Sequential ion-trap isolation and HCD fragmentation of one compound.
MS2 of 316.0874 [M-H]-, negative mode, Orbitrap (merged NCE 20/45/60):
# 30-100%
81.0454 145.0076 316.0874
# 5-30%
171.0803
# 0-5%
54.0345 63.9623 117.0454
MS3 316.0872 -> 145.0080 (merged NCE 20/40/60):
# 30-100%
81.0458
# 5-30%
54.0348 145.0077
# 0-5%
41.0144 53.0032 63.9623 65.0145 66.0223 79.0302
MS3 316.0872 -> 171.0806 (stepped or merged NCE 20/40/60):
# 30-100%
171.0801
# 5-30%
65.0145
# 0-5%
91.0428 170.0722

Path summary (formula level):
C14H14N5O2S- -(C10H9N3)-> C4H5N2O2S-
1. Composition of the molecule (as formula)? C14H15N5O2S
2. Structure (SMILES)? Cc1cc(NS(=O)(=O)c2cnn(C)c2)n(-c2ccccc2)n1
